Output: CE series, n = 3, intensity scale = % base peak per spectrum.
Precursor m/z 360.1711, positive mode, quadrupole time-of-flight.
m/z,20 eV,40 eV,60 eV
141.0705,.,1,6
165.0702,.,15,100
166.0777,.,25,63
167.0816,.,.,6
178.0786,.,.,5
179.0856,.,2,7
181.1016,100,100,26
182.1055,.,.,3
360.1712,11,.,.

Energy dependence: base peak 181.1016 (C14H13+) at low CE -> 165.0702 (C13H9+) at high CE.
Give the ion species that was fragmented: [M+H]+
For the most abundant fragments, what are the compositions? 181.1016 C14H13+; 166.0777 C13H10+; 165.0702 C13H9+
Formula: C22H21N3O2
Give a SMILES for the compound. Cc1cccc(-c2cccc(CNC(=O)c3cc(=O)[nH]c(C4CC4)n3)c2)c1
